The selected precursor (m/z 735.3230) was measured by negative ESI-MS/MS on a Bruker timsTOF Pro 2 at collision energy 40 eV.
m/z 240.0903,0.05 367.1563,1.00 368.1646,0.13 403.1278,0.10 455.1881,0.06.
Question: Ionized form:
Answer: [2M-H]-
Question: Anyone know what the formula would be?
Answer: C20H21FN4O2
Question: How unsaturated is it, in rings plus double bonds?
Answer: 12
